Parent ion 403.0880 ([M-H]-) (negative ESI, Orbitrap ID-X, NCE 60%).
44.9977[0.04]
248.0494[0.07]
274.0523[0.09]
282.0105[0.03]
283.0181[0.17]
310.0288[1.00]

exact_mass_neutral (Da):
404.0953
Which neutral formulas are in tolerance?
C21H14ClFN6 (+0.1 ppm), C15H23F3O5S2 (+3.4 ppm), C19H18FN2O5P (+3.8 ppm); 113 CHNOPSFCl formulas within 5 ppm
Formula:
C21H14ClFN6
Functional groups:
aniline nitrogen; nitrile; benzene ring; pyridine; aryl fluoride; aryl chloride
Best-matching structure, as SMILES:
N#Cc1cnc2cnc(NCc3cccnc3)cc2c1Nc1ccc(F)c(Cl)c1
Title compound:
Tpl2 Kinase Inhibitor
